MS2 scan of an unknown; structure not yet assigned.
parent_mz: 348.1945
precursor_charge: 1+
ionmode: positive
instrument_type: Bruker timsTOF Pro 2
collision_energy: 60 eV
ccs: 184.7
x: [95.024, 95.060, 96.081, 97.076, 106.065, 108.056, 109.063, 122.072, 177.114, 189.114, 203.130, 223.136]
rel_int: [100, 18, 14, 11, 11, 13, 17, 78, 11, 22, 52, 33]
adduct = [M+H]+
formula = C16H22FN7O
smiles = CN(CC1CC(F)CN1c1ccnc(N(C)C)n1)C(=O)c1cn[nH]c1
